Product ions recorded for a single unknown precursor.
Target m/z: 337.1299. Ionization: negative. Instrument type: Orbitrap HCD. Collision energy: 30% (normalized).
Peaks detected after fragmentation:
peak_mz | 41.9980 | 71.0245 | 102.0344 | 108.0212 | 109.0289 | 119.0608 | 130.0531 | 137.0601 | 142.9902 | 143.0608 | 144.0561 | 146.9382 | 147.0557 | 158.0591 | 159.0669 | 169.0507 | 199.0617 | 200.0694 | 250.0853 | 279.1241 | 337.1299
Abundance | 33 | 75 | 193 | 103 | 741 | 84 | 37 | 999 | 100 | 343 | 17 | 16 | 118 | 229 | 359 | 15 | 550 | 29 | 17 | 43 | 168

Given [M-H]-, one obtains M = 337.1299 + 1.0073 = 338.1372 Da.
Considering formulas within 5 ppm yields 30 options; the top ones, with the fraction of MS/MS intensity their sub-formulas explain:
C12H19N8O2P +0.9 ppm, 97%
C13H18F4N4O2 +1.7 ppm, 66%
C18H18N4O3 -2.1 ppm, 97%
C9H20FN8O3P -2.4 ppm, 80%
C11H15FN10O2 +2.5 ppm, 97%
Parsimony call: C18H18N4O3 (-2.1 ppm, RDBE 12) beats C12H19N8O2P, which covers the fragments equally but needs more heteroatom kinds.
Diagnostic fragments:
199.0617 C10H7N4O-, loss of C8H10O2
159.0669 C8H7N4-, loss of C10H10O3
158.0591 C8H6N4-, loss of C10H11O3
147.0557 C8H7N2O-, loss of C10H10N2O2
143.0608 C9H7N2-, loss of C9H10N2O3
137.0601 C8H9O2-, loss of C10H8N4O
119.0608 C7H7N2-, loss of C11H10N2O3
109.0289 C6H5O2-, loss of C12H12N4O
102.0344 C7H4N-, loss of C11H13N3O3
Candidate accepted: CCOc1ccccc1OCC(=O)NN=C1N=C(N)c2ccccc21, C18H18N4O3.
